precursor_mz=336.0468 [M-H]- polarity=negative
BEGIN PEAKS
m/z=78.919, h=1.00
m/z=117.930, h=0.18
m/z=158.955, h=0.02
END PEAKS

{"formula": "C13H16BrN5O", "fragments": "78.919 Br-", "rdbe": "8", "smiles": "Cc1cn2c(n1)CCC(NC(=O)c1[nH]nc(C)c1Br)C2", "instrument": "Bruker timsTOF Pro 2", "collision_energy": "60 eV", "ccs": "177.2"}
